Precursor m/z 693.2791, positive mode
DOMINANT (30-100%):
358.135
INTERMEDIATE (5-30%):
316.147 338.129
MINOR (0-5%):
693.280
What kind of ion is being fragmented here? [2M+Na]+
What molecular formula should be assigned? C17H19F2N3O2
Instrument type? Bruker timsTOF Pro 2
Collision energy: stepped 20/40/60 eV
Collision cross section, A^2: 255.2
